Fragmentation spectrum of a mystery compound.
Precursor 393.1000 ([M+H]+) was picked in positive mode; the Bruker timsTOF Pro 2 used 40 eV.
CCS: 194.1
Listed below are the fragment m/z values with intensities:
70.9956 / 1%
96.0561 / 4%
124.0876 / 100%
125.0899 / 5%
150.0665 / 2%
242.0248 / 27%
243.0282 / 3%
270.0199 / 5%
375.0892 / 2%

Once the [M+H]+ adduct is accounted for, M = 393.1000 - 1.0073 = 392.0927 Da.
We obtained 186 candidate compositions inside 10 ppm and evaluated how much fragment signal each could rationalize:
C15H16F4N4O2S -0.7 ppm, 100%
C12H15ClF2N8O3 +0.9 ppm, 100%
C17H14F2N4O5 -1.3 ppm, 100%
C18H15F3N4OS +2.2 ppm, 100%
Tied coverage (C18H15F3N4OS / C17H14F2N4O5). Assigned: C18H15F3N4OS | +2.2 ppm | RDBE 12
Key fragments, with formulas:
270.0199 C12H7F3NOS+, loss of C6H9N3
242.0248 C11H7F3NS+, loss of C7H9N3O
96.0561 C4H6N3+, loss of C14H10F3NOS
Each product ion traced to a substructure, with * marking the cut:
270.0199 *C(=O)Cc1csc(-c2ccc(C(F)(F)F)cc2)n1
242.0248 *Cc1csc(-c2ccc(C(F)(F)F)cc2)n1
Pretty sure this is O=C(Cc1csc(-c2ccc(C(F)(F)F)cc2)n1)Nc1cc2n(n1)CCC2 - formula checks out as C18H15F3N4OS.
